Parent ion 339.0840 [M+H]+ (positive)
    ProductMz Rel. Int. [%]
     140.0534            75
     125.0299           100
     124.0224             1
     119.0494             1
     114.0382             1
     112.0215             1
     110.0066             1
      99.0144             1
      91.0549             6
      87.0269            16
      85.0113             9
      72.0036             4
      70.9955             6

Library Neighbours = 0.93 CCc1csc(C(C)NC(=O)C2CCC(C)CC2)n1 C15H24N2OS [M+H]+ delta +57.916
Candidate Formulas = C15H18N2O3S2 (+2.5 ppm), C12H14ClF3N4O2 (+2.9 ppm), C12H23Cl2F2O2P (-4.0 ppm); 107 CHNOPSFCl formulas within 10 ppm
Formula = C15H18N2O3S2
Precursor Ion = C15H19N2O3S2+
Fragments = 140.0534 C7H10NS+, 125.0299 C6H7NS+, 91.0549 C7H7+
Groups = sulfonamide; benzene ring; thiazole
Smiles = CCc1csc(C(C)NS(=O)(=O)c2cccc3c2OCC3)n1
Instrument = Bruker timsTOF Pro 2
Collision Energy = 60 eV
Ccs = 175.2
